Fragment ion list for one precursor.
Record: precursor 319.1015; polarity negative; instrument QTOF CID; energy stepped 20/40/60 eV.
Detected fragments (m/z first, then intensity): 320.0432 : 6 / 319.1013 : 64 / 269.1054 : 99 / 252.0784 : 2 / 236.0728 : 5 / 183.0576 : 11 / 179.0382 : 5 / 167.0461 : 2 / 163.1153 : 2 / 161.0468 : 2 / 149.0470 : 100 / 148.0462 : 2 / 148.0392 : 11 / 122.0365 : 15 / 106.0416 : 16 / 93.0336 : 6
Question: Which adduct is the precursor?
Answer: [M-H]-
Question: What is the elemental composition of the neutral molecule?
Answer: C15H14F2N4O2
Question: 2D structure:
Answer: Cc1noc2ncnc(NC(C)c3ccccc3OC(F)F)c12
